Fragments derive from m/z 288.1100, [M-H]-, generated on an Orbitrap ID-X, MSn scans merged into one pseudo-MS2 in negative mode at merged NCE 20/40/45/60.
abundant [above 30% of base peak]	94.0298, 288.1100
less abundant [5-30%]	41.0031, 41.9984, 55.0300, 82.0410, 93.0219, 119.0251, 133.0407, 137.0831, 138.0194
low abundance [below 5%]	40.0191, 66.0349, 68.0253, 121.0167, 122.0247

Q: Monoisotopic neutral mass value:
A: 289.1175
Q: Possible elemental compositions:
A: C13H15N5O3 (-0.7 ppm), C13H23NO2S2 (+0.9 ppm), C8H16ClN9O (+2.2 ppm), C8H15F4N5O2 (+3.8 ppm); 14 CHNOPSFCl formulas within 5 ppm
Q: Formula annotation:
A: C13H15N5O3
Q: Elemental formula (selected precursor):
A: C13H14N5O3-
Q: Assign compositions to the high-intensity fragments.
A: 137.0831 C6H9N4-; 133.0407 C7H5N2O-; 119.0251 C6H3N2O-; 94.0298 C5H4NO-; 93.0219 C5H3NO-; 82.0410 C3H4N3-; 41.9984 CNO-; 41.0031 C2HO-
Q: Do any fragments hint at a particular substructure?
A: 41.9984 = cyanate
Q: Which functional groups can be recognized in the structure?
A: amide; pyridine; morpholine
Q: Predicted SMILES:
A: O=c1ccc(C(=O)N2CCOCC2c2ncnn2C)c[nH]1
